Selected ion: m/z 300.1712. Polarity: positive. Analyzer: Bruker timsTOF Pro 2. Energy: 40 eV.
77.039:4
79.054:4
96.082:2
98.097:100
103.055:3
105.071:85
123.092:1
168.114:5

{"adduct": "[M+H]+", "neutral_mass": "299.1634", "formula": "C17H21N3O2", "diagnostic_ions": "77.039 = phenyl", "rdbe": "9", "name": "2-(3-methylphenyl)-1-[2-(1,2,4-oxadiazol-3-yl)azepan-1-yl]ethan-1-one", "smiles": "Cc1cccc(CC(=O)N2CCCCCC2c2ncon2)c1"}
